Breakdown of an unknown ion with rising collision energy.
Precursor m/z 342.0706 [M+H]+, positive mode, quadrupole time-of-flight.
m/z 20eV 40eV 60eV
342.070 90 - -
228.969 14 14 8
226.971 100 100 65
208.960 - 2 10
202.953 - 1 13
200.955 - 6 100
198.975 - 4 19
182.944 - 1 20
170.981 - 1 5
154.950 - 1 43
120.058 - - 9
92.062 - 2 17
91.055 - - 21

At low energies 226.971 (C9H8BrO2+) dominates the spectrum; 200.955 (C7H6BrO2+) does so at high energies.
{"fragments": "226.971 C9H8BrO2+, 208.960 C9H6BrO+, 200.955 C7H6BrO2+, 198.975 C8H8BrO+, 182.944 C7H4BrO+, 154.950 C6H4Br+, 92.062 C7H8+, 91.055 C7H7+", "formula": "C15H20BrNO3", "smiles": "OCC1CCN(Cc2cc3c(cc2Br)OCCO3)CC1"}
